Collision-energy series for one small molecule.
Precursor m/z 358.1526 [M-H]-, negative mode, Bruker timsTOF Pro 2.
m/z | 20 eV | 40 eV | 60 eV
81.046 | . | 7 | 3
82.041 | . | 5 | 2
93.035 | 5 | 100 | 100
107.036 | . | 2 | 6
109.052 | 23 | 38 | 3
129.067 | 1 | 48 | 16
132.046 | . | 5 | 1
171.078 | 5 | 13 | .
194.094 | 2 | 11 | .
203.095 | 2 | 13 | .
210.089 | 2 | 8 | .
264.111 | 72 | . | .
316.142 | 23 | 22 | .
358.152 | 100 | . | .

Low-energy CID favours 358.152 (C17H20N5O4-), whereas high-energy CID favours 93.035 (C6H5O-).
1. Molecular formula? C17H21N5O4
2. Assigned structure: CC(=O)N1CC(O)CC1C(=O)NCc1nc(COc2ccccc2)n[nH]1
